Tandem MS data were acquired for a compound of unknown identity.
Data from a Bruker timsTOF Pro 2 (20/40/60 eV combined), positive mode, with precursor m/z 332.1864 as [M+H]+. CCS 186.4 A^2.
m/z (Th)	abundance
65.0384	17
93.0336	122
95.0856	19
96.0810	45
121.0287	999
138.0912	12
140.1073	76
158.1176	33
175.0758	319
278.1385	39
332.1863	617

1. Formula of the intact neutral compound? C19H25NO4
2. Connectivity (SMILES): O=C(O)CC1CCCN(C(=O)c2ccc(OCC3CC3)cc2)CC1
